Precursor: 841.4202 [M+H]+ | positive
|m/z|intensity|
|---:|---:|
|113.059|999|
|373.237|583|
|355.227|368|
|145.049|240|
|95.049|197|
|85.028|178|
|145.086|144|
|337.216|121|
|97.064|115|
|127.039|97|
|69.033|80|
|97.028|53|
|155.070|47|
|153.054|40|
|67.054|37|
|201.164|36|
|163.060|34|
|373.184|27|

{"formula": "C42H64O17", "class": "Organooxygen compounds / Carbohydrates and carbohydrate conjugates", "smiles": "COC1CC(OC2CCC3(C)C(CCC45CCC(C6=CC(=O)OC6)C(C)(CCC43)C5=O)C2)OC(C)C1OC1OC(COC2OC(CO)C(O)C(O)C2O)C(O)C(O)C1O", "instrument": "Orbitrap ID-X", "collision_energy": "NCE 30"}
